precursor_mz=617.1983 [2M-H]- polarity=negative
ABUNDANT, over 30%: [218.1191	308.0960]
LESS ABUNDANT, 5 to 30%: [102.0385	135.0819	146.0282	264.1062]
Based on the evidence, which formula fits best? C15H19NO4S
double_bond_equivalents: 7
Give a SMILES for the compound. COc1cc(CC(=O)NC2(C(=O)O)CCSC2)ccc1C
Instrument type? Bruker timsTOF Pro 2
Which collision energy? stepped 20/40/60 eV
CCS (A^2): 239.6
